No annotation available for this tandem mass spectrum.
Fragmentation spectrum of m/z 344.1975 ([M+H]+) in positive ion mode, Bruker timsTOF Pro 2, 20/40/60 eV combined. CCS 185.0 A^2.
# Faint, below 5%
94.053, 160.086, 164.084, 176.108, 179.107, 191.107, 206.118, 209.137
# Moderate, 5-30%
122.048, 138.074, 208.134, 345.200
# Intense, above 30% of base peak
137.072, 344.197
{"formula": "C19H25N3O3", "smiles": "COc1cc2c(cc1OC)CCN(C(=O)c1cc(C(C)C)[nH]n1)CC2"}
